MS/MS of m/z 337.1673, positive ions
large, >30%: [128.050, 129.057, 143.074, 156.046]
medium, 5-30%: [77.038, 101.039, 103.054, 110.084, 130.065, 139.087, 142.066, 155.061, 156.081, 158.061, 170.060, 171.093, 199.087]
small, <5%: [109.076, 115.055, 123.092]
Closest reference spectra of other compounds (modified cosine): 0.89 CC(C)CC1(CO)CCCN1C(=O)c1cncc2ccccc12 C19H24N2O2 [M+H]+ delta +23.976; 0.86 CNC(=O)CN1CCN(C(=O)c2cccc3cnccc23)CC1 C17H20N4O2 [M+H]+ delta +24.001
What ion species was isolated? [M+H]+
What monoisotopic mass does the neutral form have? 336.1586
Suggest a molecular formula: C19H20N4O2
If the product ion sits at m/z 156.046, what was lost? C9H15N3O
Any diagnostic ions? 77.038 = phenyl
Can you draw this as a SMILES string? Cc1n[nH]c(C)c1C1COCCN1C(=O)c1cccc2cnccc12
MS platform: Bruker timsTOF Pro 2
Which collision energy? 60 eV
Collision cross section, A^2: 177.8
